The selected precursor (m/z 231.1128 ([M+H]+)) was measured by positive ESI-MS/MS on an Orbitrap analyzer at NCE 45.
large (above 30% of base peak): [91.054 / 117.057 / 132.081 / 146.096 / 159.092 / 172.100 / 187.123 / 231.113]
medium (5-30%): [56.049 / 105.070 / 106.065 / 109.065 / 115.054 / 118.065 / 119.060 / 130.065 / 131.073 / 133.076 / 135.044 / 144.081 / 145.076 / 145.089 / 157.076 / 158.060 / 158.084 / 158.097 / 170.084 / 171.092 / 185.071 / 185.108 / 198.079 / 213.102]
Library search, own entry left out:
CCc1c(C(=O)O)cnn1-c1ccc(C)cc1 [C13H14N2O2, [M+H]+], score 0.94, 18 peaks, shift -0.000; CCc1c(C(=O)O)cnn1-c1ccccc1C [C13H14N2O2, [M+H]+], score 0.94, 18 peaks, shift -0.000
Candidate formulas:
C13H14N2O2 (0.0 ppm), C5H16ClFN6O (-1.3 ppm), C6H14N8S (-3.0 ppm), C8H15ClN6 (+3.7 ppm), C8H17F3N2S (-4.0 ppm); 7 CHNOPSFCl formulas within 5 ppm
Which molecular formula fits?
C13H14N2O2
Which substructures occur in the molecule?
carboxylic acid; benzene ring; pyrazole
SMILES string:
CCc1c(C(=O)O)cnn1-c1cccc(C)c1
